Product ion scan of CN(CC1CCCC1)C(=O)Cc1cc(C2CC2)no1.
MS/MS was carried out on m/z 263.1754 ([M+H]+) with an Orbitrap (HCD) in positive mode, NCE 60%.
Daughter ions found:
strong (>30%): 55.0541 [C4H7+] 83.0852 [C6H11+]
medium (5-30%): 41.0385 [C3H5+] 56.0493 [C3H6N+] 70.0648 [C4H8N+] 108.0441 [C6H6NO+]
weak (<5%): 42.0337 [C2H4N+] 53.0384 [C4H5+] 58.0285 [C2H4NO+] 68.0492 [C4H6N+] 79.0539 [C6H7+] 80.0492 [C5H6N+] 94.0649 [C6H8N+] 95.0489 [C6H7O+] 114.0546
